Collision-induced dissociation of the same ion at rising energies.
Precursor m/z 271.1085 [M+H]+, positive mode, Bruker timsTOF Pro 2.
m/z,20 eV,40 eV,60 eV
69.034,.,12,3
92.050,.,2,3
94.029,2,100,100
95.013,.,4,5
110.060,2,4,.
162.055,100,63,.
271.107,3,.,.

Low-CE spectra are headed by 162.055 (C9H8NO2+); high-CE spectra are headed by 94.029 (C5H4NO+).
1. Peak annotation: 162.055 C9H8NO2+; 94.029 C5H4NO+; 69.034 C4H5O+
2. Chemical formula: C15H14N2O3
3. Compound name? 1-{[2-(furan-2-yl)-5-methyl-1,3-oxazol-4-yl]methyl}-3-methyl-1,2-dihydropyridin-2-one
4. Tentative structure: Cc1oc(-c2ccco2)nc1Cn1cccc(C)c1=O
